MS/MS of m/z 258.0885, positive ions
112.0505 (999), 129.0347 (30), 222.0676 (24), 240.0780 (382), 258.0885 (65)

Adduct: [M+H]+
Formula: C10H12FN3O4
Neutral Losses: H2O (water) to 240.0780
Class: Cyclopentyl nucleosides
Smiles: C1(CO)=C(F)C(n2ccc(N)nc2=O)C(O)C1O
Instrument: Orbitrap ID-X
Collision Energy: NCE 20%
